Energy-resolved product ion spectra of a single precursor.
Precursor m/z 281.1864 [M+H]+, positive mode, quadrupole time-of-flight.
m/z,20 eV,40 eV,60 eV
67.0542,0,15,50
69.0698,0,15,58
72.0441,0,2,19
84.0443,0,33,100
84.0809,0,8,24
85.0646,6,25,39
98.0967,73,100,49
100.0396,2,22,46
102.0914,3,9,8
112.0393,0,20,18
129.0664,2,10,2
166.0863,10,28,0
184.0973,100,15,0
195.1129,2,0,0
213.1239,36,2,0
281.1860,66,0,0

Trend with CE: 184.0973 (C9H14NO3+) dominant early, 84.0443 (C4H6NO+) dominant late.
{"fragments": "213.1239 C10H17N2O3+, 184.0973 C9H14NO3+, 166.0863 C9H12NO2+, 112.0393 C5H6NO2+, 100.0396 C4H6NO2+, 98.0967 C6H12N+, 85.0646 C5H9O+, 84.0809 C5H10N+", "formula": "C15H24N2O3", "smiles": "O=C(NCC1CCCO1)C1CC(=O)N(C2CCCC2)C1"}
